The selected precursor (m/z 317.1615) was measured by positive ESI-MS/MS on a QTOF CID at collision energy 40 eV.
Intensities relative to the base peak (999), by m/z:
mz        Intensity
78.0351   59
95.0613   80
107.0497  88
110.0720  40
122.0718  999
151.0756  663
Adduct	[M+H]+
Neutral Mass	316.1535
Precursor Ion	C16H21N4O3+
Fragments	151.0756 C9H11O2+, 122.0718 C6H8N3+, 110.0720 C5H8N3+, 107.0497 C7H7O+, 78.0351 C5H4N+
Diagnostic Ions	107.0497 = hydroxybenzyl
Formula	C16H20N4O3
Rdbe	9
Groups	amide, methoxy, benzene ring
Smiles	COc1ccc(CC(=O)NC2(c3nnc[nH]3)CCC2)cc1OC
